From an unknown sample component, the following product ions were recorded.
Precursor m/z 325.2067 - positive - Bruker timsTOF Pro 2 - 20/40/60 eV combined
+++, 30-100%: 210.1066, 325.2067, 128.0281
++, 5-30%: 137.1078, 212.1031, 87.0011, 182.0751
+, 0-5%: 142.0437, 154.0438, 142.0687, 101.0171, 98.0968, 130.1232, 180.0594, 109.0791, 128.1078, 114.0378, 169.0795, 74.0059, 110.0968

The [M+H]+ assignment implies a neutral mass of 325.2067 - 1.0073 = 324.1994 Da.
21 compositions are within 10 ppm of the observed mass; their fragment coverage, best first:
C16H28N4OS +3.2 ppm, 97%
C9H25FN10S +8.0 ppm, 88%
C14H30FN2O3P +5.0 ppm, 86%
C13H26F2N4O3 +6.6 ppm, 84%
The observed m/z 128.1078 matches C7H14NO+, which is contained in C16H28N4OS and absent from C9H25FN10S.
Result: C16H28N4OS explains the most MS/MS signal at +3.2 ppm, RDBE 5.
Top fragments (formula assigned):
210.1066 C10H16N3S+, loss of C6H13NO
182.0751 C8H12N3S+, loss of C8H17NO
137.1078 C8H13N2+, loss of C8H16N2OS
128.0281 C4H6N3S+, loss of C12H23NO
87.0011 C2H3N2S+, loss of C14H26N2O
Which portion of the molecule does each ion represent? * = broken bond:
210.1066 *CCC1CCN(c2nc(C)ns2)CC1
182.0751 *C1CCN(c2nc(C)ns2)CC1
87.0011 *c1nsc(*)n1
Everything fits Cc1nsc(N2CCC(CCN3CC(C)OC(C)C3)CC2)n1, a C16H28N4OS molecule.
